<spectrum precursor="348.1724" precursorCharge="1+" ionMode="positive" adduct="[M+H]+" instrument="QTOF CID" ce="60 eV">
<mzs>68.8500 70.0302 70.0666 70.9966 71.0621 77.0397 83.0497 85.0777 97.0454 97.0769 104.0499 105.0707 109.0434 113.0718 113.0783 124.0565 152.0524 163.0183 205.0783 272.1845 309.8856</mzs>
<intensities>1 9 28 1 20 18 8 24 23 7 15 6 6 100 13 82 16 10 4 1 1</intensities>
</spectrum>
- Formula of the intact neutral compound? C18H22FN3O3
- Structure, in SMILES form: Cc1ccc(F)c(NC(=O)C(=O)N2CCN(C(=O)C3CCC3)CC2)c1
